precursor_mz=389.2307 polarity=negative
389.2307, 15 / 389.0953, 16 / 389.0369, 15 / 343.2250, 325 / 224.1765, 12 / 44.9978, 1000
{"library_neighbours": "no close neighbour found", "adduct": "[M+HCOO]-", "formula": "C18H28N6O", "groups": "secondary amine, urea, pyridine, piperidine", "smiles": "n12ccccc1nnc2C(C)NC(=O)NC1CC(C)(C)NC(C)(C)C1", "instrument": "Orbitrap ID-X", "collision_energy": "NCE 20%"}
